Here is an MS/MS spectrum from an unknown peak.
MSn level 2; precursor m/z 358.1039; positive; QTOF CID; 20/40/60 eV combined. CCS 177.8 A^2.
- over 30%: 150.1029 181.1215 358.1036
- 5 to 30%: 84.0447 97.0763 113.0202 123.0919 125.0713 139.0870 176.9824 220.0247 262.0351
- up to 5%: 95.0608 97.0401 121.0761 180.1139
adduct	[M+H]+
formula	C15H17F2N3O3S
smiles	c1(C2CN(S(=O)(=O)c3cc(F)ccc3F)CCO2)cnn(CC)c1
